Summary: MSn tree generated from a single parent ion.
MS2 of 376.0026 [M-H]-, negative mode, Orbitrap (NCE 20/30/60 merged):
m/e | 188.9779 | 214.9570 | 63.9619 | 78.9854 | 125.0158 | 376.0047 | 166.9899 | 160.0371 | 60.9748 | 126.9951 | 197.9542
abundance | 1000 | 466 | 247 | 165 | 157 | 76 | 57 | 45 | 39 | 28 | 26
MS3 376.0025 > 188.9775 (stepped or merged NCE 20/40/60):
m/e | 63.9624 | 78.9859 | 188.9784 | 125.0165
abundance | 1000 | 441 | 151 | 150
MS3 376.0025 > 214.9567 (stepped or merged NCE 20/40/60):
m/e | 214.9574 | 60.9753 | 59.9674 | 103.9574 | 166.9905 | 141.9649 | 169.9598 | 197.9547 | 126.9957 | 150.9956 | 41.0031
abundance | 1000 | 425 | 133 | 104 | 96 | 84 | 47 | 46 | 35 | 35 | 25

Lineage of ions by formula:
C15H10ClF3NO3S- -(C8H4F3NO)-> C7H6ClO2S-
C15H10ClF3NO3S- -(C7H6F3N)-> C8H4ClO3S-
Question: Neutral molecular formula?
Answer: C15H11ClF3NO3S
Question: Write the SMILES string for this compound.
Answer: c1cc(NC(=O)CS(=O)(=O)c2ccc(Cl)cc2)ccc1C(F)(F)F
Question: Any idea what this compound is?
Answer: 2-(4-chlorobenzenesulfonyl)-N-[4-(trifluoromethyl)phenyl]acetamide
